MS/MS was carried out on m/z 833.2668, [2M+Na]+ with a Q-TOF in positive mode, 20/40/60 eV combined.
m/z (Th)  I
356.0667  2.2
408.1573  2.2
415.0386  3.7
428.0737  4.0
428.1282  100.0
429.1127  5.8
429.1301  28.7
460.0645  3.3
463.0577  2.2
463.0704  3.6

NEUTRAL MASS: 405.1372
FORMULA: C20H19N7OS
